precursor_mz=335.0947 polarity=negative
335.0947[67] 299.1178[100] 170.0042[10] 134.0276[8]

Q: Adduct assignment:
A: [M+Cl]-
Q: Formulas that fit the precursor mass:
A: C11H22ClFN2O4 (+0.3 ppm), C12H20N4O3S (-1.0 ppm), C7H21ClN8OS (+1.8 ppm); 20 CHNOPSFCl formulas within 5 ppm
Q: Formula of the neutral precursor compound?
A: C12H20N4O3S
Q: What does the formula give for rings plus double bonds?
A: 5
Q: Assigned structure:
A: CC(C)(C)n1cc(NC(=O)N2CCS(=O)(=O)CC2)cn1
Q: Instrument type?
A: Orbitrap ID-X
Q: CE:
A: NCE 15%
